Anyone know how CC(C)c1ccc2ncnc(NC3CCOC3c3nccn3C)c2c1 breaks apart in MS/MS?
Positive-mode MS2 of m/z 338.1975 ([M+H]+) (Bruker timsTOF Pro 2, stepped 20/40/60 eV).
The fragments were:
++ 5-30% | 83.061 109.040 133.077 188.119 238.135 320.189
+++ above 30% of base peak | 151.087 338.199
Collision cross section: 183.7
